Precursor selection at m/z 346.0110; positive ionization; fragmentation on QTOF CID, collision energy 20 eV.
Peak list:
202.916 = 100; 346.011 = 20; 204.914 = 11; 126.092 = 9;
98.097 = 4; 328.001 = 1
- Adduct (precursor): [M+H]+
- What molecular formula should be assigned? C13H16BrNO3S
- Which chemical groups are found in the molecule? carboxylic acid; amide; piperidine; thiophene; aryl bromide
- Annotated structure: Cc1cc(C(=O)N2CC(C(=O)O)CCC2C)c(Br)s1
- Compound: 1-(2-bromo-5-methylthiophene-3-carbonyl)-6-methylpiperidine-3-carboxylic acid
